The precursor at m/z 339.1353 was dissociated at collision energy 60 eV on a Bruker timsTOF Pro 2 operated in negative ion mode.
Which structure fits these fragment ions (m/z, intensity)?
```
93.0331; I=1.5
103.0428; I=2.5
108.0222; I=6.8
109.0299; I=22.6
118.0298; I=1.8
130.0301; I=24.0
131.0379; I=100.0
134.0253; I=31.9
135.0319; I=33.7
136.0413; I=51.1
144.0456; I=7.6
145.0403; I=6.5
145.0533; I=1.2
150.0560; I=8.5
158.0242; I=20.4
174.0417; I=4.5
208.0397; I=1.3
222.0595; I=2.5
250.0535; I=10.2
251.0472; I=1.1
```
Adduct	[M-H]-
Formula	C19H20N2O4
Smiles	COc1ccc2[nH]cc(C(=O)NCc3cccc(OC)c3OC)c2c1
